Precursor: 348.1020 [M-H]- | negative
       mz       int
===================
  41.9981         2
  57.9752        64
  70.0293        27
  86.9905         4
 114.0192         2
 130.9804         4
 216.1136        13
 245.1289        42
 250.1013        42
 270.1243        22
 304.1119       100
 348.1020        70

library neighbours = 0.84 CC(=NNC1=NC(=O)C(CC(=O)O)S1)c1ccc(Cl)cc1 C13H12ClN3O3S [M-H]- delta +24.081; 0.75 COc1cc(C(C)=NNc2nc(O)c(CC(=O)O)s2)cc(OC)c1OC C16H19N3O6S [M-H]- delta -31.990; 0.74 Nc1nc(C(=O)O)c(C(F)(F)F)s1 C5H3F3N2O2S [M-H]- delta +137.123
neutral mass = 349.1096
candidate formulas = C16H19N3O4S (-1.0 ppm), C16H16F5NO2 (-2.4 ppm), C24H15NO2 (-2.9 ppm); 43 CHNOPSFCl formulas within 5 ppm
formula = C16H19N3O4S
rdbe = 9
smiles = CCCCOc1ccc(C=NNC2=NC(=O)C(CC(=O)O)S2)cc1
instrument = Orbitrap ID-X
collision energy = NCE 20%
